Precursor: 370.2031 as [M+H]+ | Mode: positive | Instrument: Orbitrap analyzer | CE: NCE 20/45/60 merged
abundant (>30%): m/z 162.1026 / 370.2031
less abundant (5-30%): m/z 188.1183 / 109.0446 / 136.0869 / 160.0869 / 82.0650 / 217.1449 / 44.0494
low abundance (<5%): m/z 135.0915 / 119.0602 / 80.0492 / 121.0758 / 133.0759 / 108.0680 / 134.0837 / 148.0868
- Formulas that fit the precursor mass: C13H32N5O3PS (-1.4 ppm), C20H24FN5O (-1.8 ppm), C17H33F2NOS2 (-3.6 ppm), C22H28ClN3 (-3.7 ppm), C22H27NO4 (+4.9 ppm); 23 CHNOPSFCl formulas within 5 ppm
- Predicted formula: C20H24FN5O
- Any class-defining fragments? 109.0446 = fluorobenzyl
- Identify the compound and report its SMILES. O=C(CN1CCN(c2ccc(C3CC3)nn2)CC1)NCc1ccc(F)cc1
